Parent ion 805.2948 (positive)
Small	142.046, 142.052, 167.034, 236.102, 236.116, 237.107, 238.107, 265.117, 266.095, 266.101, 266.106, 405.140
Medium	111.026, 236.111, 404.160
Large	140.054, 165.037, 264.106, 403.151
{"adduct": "[2M+H]+", "formula": "C21H26N2O2S2", "smiles": "CCCC(NC(=O)c1csc2c1CCCC2)C(=O)N1CCc2sccc2C1", "instrument": "Bruker timsTOF Pro 2", "collision_energy": "20/40/60 eV combined", "ccs": "275.1"}
